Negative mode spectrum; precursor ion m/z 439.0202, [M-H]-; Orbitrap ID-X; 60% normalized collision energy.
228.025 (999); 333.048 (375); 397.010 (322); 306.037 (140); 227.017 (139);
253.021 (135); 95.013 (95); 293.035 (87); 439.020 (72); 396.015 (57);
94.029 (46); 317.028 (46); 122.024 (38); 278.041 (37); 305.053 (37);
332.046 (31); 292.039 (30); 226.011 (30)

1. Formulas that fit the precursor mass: C17H9N6O7P (+1.0 ppm), C11H15ClF2N2O12 (-1.5 ppm), C16H10F6N2O4S (+2.1 ppm), C16H13F5N2O3S2 (-3.0 ppm), C23H12Cl2F2N2O (-4.5 ppm); 186 CHNOPSFCl formulas within 5 ppm
2. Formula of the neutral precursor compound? C16H10F6N2O4S
3. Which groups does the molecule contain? lactam; aniline nitrogen; sulfonamide; benzene ring; trifluoromethyl
4. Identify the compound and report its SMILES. c12ccc(S(=O)(=O)Nc3cc(C(F)(F)F)cc(C(F)(F)F)c3)cc1NC(=O)CO2
